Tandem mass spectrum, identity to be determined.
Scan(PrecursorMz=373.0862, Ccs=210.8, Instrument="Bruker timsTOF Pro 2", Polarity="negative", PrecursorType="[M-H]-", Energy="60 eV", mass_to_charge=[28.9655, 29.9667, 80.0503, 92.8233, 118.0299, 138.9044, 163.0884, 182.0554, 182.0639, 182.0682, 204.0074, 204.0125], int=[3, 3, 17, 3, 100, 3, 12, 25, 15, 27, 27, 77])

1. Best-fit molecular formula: C18H18N2O5S
2. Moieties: carboxylic acid; amide; benzene ring; piperidine; thiazole
3. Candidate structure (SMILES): CC1(C(=O)O)CCN(C(=O)c2cnc(-c3ccc4c(c3)OCO4)s2)CC1
